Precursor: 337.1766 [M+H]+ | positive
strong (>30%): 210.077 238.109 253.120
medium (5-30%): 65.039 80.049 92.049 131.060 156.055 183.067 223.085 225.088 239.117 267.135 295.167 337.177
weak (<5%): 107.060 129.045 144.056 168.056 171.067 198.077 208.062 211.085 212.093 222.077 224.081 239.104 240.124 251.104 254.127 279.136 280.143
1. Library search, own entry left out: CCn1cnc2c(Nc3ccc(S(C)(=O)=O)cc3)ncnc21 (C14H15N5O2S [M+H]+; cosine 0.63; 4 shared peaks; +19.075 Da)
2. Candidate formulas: C18H20N6O (-1.6 ppm), C13H20F4N6 (+2.3 ppm), C10H22ClFN10 (-2.4 ppm), C20H29ClS (+4.4 ppm); 20 CHNOPSFCl formulas within 5 ppm
3. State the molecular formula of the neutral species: C18H20N6O
4. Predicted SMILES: CCn1cnc2c(Nc3ccc(N(C(C)=O)C4CC4)cc3)ncnc21
5. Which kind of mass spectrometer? Orbitrap ID-X, MSn scans merged into one pseudo-MS2
6. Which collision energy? stepped or merged NCE 20/40/45/60
